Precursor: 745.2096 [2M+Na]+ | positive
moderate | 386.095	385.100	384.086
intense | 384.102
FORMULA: C17H19N3O4S
INSTRUMENT: Bruker timsTOF Pro 2
COLLISION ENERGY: 20 eV
